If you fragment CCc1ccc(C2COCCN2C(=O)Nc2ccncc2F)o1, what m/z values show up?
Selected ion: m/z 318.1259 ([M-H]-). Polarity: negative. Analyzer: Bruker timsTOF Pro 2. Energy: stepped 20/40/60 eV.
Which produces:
strong (>30%): 111.036 [C5H4FN2-] 150.092 [C9H12NO-] 180.102 [C10H14NO2-] 318.125 [C16H17FN3O3-]
medium (5-30%): 93.034 [C6H5O-] 107.048 [C7H7O-] 109.066 [C7H9O-]
weak (<5%): 82.065 122.063 123.082
Collision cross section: 179.4
